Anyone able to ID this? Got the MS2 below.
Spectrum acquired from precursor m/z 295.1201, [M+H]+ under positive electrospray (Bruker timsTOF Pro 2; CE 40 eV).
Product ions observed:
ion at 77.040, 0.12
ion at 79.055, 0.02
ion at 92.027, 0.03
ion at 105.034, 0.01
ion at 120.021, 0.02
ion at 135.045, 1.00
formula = C16H14N4O2
smiles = COc1ccccc1C(=O)Nc1ccccc1-c1nnc[nH]1
